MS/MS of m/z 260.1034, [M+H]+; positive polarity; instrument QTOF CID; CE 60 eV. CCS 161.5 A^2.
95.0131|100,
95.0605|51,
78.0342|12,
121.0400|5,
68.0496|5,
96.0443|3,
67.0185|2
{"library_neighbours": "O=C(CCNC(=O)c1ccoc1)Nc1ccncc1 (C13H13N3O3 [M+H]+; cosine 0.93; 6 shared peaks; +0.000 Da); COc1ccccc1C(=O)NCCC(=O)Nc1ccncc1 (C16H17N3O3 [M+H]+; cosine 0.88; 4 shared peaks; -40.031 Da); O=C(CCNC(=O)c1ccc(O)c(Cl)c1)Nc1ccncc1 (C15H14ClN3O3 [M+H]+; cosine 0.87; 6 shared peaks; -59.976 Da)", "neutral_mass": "259.0957", "candidate_formulas": "C13H13N3O3 (+1.7 ppm), C8H14ClN7O (+5.0 ppm), C8H13F4N3O2 (+6.7 ppm); 21 CHNOPSFCl formulas within 10 ppm", "formula": "C13H13N3O3", "fragments": "121.0400 C6H5N2O+; 96.0443 C5H6NO+; 95.0605 C5H7N2+; 95.0131 C5H3O2+; 78.0342 C5H4N+; 68.0496 C4H6N+", "smiles": "O=C(CCNC(=O)c1ccoc1)Nc1cccnc1"}
